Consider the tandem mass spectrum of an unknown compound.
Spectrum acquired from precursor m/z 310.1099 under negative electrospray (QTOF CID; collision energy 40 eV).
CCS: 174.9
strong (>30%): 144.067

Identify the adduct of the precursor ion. [M-H]-
Anyone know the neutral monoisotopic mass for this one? 311.1169
What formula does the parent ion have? C15H17FNO5-
m/z 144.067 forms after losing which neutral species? C9H7FO2
What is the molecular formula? C15H18FNO5
Can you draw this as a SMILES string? COc1ccc(CC(=O)N2CC(C)OC(C(=O)O)C2)cc1F
